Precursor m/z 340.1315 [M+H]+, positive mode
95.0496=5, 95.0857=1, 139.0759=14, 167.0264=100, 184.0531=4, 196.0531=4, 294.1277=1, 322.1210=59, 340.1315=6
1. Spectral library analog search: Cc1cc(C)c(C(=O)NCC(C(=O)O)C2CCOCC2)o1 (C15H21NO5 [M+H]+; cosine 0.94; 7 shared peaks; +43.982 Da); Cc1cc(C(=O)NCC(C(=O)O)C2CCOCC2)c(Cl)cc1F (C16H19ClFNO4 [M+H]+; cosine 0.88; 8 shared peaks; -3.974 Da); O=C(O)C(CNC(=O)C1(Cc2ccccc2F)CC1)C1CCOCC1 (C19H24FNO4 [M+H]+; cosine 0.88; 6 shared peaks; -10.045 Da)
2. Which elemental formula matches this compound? C17H22ClNO4
3. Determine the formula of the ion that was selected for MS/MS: C17H23ClNO4+
4. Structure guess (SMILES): Cc1cc(Cl)c(C(=O)NCC(C(=O)O)C2CCOCC2)cc1C
5. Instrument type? Bruker timsTOF Pro 2
6. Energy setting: 20 eV
7. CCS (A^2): 180.3
